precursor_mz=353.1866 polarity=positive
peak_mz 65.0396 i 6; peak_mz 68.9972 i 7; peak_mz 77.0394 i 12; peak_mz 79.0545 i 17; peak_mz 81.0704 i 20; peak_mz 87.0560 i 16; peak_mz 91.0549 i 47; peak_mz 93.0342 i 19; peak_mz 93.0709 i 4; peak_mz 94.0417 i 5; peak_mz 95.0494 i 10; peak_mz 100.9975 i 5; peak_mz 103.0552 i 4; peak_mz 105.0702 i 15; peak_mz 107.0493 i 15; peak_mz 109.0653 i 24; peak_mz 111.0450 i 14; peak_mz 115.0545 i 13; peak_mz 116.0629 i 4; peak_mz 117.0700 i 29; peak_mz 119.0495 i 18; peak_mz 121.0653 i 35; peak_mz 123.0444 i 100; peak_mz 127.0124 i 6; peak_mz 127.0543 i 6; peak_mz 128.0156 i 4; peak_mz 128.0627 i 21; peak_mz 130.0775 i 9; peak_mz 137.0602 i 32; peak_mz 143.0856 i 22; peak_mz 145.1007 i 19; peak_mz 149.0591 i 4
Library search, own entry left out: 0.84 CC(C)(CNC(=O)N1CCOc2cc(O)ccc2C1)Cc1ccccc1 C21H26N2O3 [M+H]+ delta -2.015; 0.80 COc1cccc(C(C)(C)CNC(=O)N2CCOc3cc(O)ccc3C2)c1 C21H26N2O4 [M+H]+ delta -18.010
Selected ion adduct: [M+H]+
Candidate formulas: C21H24N2O3 (+1.8 ppm), C19H21FN6 (-5.3 ppm), C18H25F5O (-9.2 ppm); 50 CHNOPSFCl formulas within 10 ppm
MolecularFormula: C21H24N2O3
Diagnostic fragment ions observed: 91.0549 = benzyl/tropylium
Assigned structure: CC1(CNC(=O)N2CCOc3cc(O)ccc3C2)Cc2ccccc2C1
Which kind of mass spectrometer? Bruker timsTOF Pro 2
Collision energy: 60 eV
Collision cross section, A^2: 181.6
